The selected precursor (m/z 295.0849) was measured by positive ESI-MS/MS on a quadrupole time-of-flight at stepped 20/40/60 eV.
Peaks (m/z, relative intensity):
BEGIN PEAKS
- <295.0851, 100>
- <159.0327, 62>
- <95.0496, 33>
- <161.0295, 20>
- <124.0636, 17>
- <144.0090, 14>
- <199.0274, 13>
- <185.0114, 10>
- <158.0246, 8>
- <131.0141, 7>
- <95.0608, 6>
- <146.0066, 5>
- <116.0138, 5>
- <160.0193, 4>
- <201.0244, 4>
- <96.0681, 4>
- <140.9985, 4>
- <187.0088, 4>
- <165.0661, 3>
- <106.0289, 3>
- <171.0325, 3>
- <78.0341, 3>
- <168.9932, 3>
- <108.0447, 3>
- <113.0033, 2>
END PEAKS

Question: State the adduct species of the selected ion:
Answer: [M+H]+
Question: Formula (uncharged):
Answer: C14H15ClN2O3
Question: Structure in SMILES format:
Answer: Cc1ccc(CCC(=O)Nc2cc(Cl)c(=O)n(C)c2)o1
